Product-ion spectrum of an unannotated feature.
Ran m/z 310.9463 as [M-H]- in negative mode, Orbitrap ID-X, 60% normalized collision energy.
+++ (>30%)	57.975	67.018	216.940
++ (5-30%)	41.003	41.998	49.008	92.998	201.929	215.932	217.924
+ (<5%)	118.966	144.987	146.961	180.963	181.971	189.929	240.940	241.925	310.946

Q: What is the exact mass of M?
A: 311.9527
Q: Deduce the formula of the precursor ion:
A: C12H5Cl2N2O2S-
Q: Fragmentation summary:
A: 216.940 C7H3Cl2N2S-; 215.932 C7H2Cl2N2S-; 201.929 C7H2Cl2NS-; 180.963 C7H2ClN2S-; 92.998 C5HO2-; 67.018 C4H3O-; 49.008 C4H-; 41.998 CNO-
Q: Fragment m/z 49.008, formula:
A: C4H-
Q: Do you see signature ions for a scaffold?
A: 41.998 = cyanate
Q: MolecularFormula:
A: C12H6Cl2N2O2S
Q: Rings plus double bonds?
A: 10
Q: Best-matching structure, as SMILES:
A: O=C(Nc1nc2c(Cl)ccc(Cl)c2s1)c1ccco1
